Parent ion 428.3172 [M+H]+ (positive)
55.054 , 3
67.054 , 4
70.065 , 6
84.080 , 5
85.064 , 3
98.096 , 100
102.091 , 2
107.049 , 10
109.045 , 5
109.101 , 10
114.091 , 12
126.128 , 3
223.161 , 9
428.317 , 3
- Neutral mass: 427.3086
- Elemental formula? C27H41NO3
- Which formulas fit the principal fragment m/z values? 114.091 C6H12NO+; 107.049 C7H7O+; 98.096 C6H12N+
- MS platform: Orbitrap ID-X
- CE: NCE 45%
